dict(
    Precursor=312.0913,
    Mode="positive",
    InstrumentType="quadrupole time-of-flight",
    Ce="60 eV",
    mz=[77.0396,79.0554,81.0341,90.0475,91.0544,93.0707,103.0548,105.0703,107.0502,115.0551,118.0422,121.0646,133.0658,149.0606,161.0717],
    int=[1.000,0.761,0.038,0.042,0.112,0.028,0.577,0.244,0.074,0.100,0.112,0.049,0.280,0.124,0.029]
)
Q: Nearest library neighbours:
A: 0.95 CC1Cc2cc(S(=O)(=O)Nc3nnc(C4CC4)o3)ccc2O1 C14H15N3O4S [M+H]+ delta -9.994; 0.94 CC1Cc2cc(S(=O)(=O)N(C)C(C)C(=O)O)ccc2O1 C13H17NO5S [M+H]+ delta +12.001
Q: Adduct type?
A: [M+H]+
Q: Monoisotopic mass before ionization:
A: 311.0827
Q: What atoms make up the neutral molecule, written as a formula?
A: C14H17NO5S
Q: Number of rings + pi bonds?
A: 7
Q: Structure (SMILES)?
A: S(=O)(=O)(NC1CC(C(=O)O)C1)c1ccc2c(c1)CC(C)O2
